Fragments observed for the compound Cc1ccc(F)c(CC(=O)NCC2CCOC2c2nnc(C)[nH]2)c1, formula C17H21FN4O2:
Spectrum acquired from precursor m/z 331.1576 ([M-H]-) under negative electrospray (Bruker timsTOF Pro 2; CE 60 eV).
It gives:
95.049 | 10
96.056 | 64
97.052 | 3
110.031 | 3
110.035 | 13
121.064 | 2
122.073 | 100
134.070 | 4
135.080 | 61
151.100 | 37
181.109 | 43
Ion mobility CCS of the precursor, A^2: 187.9
